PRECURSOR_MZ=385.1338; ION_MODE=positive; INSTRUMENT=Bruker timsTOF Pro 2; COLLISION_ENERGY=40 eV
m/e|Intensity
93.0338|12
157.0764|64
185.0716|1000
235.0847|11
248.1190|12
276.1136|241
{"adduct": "[M+H]+", "formula": "C19H20N4O3S", "smiles": "c1cc(NC(=O)c2ccc3nc(C)c(C)nc3c2)ccc1S(=O)(=O)N(C)C"}
